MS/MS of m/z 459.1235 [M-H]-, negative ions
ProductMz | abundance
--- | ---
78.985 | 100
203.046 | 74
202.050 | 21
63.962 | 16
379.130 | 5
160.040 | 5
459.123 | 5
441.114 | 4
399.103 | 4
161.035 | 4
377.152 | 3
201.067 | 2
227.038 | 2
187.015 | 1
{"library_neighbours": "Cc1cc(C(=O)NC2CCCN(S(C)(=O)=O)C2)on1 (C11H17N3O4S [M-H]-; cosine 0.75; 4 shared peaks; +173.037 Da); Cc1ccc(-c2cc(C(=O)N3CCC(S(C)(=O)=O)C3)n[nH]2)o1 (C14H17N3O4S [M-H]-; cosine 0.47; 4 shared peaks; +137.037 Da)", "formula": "C22H24N2O7S", "smiles": "CCOc1cc(C(CS(C)(=O)=O)N2C(=O)c3cccc(NC(C)=O)c3C2=O)ccc1OC", "name": "Apremilast", "instrument": "Orbitrap ID-X", "collision_energy": "NCE 30"}
